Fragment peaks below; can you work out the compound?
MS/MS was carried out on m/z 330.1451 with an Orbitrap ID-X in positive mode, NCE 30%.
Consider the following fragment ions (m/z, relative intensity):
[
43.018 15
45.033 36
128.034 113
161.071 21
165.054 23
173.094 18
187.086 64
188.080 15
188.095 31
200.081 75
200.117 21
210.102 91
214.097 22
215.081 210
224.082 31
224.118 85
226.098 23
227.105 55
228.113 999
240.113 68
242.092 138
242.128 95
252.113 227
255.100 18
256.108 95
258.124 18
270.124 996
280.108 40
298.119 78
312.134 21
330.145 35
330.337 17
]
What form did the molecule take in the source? [M+H]+
Predicted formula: C17H19N3O4
What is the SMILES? COCC(=O)N1CCCc2ccc(NC(=O)c3cc(C)on3)cc21
